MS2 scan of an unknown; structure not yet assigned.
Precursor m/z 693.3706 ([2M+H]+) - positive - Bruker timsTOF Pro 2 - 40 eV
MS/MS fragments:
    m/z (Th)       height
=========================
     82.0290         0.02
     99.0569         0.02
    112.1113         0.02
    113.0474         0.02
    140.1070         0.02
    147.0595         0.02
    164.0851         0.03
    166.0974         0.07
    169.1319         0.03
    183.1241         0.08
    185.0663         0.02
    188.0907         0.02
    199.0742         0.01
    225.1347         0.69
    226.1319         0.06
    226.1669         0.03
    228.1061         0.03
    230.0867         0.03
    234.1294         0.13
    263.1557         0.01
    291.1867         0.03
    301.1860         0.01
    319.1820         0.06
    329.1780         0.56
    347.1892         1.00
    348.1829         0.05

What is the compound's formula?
C18H23FN4O2
Tentative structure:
CC(C)CCn1cc(C(=O)N2CC(O)CC2c2cccc(F)c2)nn1
Title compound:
5-(3-fluorophenyl)-1-[1-(3-methylbutyl)-1H-1,2,3-triazole-4-carbonyl]pyrrolidin-3-ol
